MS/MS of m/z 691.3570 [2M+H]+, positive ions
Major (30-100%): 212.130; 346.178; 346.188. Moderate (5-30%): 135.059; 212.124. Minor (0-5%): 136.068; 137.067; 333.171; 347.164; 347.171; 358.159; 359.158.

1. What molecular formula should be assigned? C20H24FNO3
2. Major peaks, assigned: 135.059 C9H8F+
3. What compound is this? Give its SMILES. COC(=O)C12CCC(C(=O)NC3CCc4ccc(F)cc43)(CC1)CC2
4. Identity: methyl 4-[(6-fluoro-2,3-dihydro-1H-inden-1-yl)carbamoyl]bicyclo[2.2.2]octane-1-carboxylate
5. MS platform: Bruker timsTOF Pro 2
6. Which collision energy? 40 eV
7. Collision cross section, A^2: 274.4
